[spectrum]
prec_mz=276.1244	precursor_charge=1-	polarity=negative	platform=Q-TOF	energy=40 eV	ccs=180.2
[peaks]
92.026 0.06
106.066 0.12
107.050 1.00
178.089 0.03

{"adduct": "[M-H]-", "candidate_formulas": "C15H19NO4 (+1.0 ppm), C12H20FNO5 (-3.2 ppm), C16H15N5 (-3.9 ppm), C10H19F4NO3 (+5.7 ppm), C16H20FNS (+5.9 ppm); 15 CHNOPSFCl formulas within 10 ppm", "formula": "C15H19NO4", "smiles": "Cc1cccc(OC(C)C(=O)N2CCC(C(=O)O)C2)c1"}
